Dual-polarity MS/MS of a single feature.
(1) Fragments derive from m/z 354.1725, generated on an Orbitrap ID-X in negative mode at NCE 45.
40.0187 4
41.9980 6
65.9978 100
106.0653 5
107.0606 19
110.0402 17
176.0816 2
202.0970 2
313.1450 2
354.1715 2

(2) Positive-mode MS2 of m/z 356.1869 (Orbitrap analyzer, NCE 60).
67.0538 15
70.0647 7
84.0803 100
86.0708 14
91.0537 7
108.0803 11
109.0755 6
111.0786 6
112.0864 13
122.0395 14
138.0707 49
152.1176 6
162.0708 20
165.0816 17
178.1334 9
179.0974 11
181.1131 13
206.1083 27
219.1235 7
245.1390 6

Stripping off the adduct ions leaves 355.1798 from 354.1725 as [M-H]-; 355.1796 from 356.1869 as [M+H]+.
Which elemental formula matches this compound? C19H22FN5O
MS2 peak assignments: from the [M+H]+ precursor, 206.1083 C11H13FN3+; 165.0816 C9H10FN2+; 162.0708 C10H9FN+; 138.0707 C8H9FN+; 67.0538 C5H7+
What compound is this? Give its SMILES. N#CC1C(=O)NC(N2CCN(c3ccccc3F)CC2)=NC12CCCC2
